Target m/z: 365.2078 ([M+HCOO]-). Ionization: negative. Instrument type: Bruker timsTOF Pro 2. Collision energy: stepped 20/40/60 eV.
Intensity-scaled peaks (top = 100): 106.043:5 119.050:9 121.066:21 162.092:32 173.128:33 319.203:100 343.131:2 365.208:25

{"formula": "C18H28N2O3", "smiles": "c1ccc2c(c1)OCC2C(C)NC(=O)NC(CCO)C(C)(C)C"}
